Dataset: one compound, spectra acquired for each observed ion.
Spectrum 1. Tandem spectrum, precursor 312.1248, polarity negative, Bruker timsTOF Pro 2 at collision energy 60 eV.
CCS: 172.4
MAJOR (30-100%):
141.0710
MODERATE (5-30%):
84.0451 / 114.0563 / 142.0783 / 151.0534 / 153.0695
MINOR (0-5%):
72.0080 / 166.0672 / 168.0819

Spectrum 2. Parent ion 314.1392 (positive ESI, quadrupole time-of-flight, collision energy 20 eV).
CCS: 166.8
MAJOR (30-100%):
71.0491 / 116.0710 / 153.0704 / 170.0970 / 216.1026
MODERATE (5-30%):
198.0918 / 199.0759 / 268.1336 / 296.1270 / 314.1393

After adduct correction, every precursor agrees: 313.1321 from 312.1248 as [M-H]-; 313.1319 from 314.1392 as [M+H]+.
Question: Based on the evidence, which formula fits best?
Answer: C18H19NO4
Question: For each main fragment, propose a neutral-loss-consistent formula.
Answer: from the [M-H]- precursor, 153.0695 C12H9-, 151.0534 C12H7-, 141.0710 C11H9-, 114.0563 C5H8NO2-, 84.0451 C4H6NO-
Question: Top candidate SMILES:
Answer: O=C(O)C(Cc1cccc2ccccc12)NC(=O)C1CCCO1
